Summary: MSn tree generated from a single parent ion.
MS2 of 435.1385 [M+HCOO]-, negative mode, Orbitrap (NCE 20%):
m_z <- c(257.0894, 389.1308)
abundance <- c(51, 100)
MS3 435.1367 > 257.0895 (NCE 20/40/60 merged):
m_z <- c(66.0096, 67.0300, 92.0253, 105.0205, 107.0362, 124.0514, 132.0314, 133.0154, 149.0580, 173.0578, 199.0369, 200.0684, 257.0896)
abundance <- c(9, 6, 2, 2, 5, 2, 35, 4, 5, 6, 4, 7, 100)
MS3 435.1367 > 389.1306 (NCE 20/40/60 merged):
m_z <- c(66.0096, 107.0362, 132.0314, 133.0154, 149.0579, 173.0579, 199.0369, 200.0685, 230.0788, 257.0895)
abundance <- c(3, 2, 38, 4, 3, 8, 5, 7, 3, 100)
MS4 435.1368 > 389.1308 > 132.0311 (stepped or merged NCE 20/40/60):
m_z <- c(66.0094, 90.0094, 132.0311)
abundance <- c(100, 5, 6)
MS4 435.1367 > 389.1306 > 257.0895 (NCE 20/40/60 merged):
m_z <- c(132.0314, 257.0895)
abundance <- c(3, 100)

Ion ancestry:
C16H19N8O7- -(CH2O2)-> C15H17N8O5- -(C10H15N3O5)-> C5H2N5-
1. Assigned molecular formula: C15H18N8O5
2. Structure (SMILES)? CNC(=O)c1cnn(-c2nc(N)c3ncn(C4OC(CO)C(O)C4O)c3n2)c1
3. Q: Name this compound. Regadenoson
